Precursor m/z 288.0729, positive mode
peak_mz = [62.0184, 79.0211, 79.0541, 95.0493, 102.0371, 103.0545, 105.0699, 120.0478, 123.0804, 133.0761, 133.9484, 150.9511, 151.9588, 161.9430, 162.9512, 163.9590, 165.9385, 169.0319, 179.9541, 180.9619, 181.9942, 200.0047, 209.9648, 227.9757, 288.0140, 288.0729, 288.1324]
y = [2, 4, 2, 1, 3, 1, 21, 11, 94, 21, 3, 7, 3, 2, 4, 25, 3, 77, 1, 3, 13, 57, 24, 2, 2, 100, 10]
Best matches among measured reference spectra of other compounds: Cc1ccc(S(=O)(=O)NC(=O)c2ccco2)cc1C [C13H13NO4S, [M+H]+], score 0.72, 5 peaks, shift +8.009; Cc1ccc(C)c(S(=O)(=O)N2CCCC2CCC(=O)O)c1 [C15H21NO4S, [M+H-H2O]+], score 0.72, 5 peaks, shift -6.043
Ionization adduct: [M+H]+
Which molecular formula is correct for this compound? C12H17NO3S2
Note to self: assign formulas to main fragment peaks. 169.0319 C8H9O2S+; 163.9590 C4H4O3S2+; 105.0699 C8H9+
What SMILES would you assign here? S1(=O)(=NS(=O)(=O)c2cccc(CC)c2)CCCC1
Instrument: Orbitrap ID-X
Energy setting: NCE 20%
